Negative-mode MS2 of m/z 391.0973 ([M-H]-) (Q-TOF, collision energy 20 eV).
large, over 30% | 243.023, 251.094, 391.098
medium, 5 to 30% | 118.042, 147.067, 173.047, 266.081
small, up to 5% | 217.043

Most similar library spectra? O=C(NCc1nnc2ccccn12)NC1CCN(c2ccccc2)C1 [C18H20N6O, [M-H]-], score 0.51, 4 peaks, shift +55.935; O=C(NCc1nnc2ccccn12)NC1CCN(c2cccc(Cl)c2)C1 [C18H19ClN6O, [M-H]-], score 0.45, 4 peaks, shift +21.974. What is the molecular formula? C21H17ClN4O2. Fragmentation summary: 266.081 C14H10N4O2-; 251.094 C14H11N4O-; 243.023 C14H8ClO2-; 173.047 C8H5N4O-; 147.067 C7H7N4-; 118.042 C6H4N3-. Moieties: amide, benzene ring, pyridine, aryl chloride. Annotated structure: O=C(NCc1nnc2ccccn12)c1ccccc1OCc1ccc(Cl)cc1.
